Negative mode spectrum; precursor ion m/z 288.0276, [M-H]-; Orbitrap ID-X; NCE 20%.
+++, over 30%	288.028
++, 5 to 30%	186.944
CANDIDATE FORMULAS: C7H8ClF4N5O (-1.6 ppm), C10H9F6NS (-3.9 ppm), C11H16NO2PS2 (-3.9 ppm), C18H8FNS (-4.4 ppm); 28 CHNOPSFCl formulas within 5 ppm
FORMULA: C11H16NO2PS2
FRAGMENTS: 186.944 C6H4OPS2-
CLASS: Phenol ethers / Anisoles
SMILES: COc1ccc(P(=S)(S)N2CCOCC2)cc1
